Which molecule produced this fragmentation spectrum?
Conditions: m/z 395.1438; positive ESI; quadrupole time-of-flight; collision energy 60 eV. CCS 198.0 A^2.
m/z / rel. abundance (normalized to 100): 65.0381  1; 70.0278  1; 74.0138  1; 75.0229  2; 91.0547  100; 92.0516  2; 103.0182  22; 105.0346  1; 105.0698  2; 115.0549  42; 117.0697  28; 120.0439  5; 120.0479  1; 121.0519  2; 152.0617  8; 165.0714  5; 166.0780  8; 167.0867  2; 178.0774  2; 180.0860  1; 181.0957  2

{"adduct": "[M+H]+", "neutral_mass": "394.1351", "precursor_ion": "C22H23N2O3S+", "fragments": "117.0697 C9H9+, 115.0549 C9H7+, 103.0182 C7H3O+", "formula": "C22H22N2O3S", "rdbe": "13", "groups": "amide, sulfonamide, benzene ring", "smiles": "CC(CNS(=O)(=O)c1ccc(C(N)=O)cc1)(c1ccccc1)c1ccccc1", "name": "4-[(2,2-diphenylpropyl)sulfamoyl]benzamide"}
